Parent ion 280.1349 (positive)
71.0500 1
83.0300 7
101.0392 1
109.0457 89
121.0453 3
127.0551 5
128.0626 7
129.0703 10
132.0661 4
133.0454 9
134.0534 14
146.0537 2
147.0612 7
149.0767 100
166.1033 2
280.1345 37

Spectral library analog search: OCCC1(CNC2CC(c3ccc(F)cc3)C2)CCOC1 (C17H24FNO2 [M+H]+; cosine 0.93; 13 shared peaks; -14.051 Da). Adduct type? [M+H]+. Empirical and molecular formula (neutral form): C15H18FNO3. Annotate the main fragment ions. 149.0767 C10H10F+; 134.0534 C9H7F+; 133.0454 C9H6F+; 129.0703 C10H9+; 109.0457 C7H6F+. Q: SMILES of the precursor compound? O=C(NC1CC(c2ccccc2F)C1)C1(O)CCOC1. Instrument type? Bruker timsTOF Pro 2. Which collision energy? 20/40/60 eV combined. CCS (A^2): 168.8.
